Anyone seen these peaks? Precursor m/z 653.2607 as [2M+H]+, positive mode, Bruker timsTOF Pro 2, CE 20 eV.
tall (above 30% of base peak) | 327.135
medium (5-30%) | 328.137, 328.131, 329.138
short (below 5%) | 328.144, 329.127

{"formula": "C16H20F2N2OS"}
